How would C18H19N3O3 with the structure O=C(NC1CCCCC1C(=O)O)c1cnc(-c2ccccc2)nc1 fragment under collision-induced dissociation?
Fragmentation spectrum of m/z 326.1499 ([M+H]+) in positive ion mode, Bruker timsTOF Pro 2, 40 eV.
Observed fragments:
226.062:100 183.057:30[C11H7N2O+] 200.083:24[C11H10N3O+] 326.150:20[C18H20N3O3+] 185.072:17[C11H9N2O+] 157.077:11[C10H9N2+] 201.072:9 104.050:7[C7H6N+]
Ion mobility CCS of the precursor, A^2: 184.5
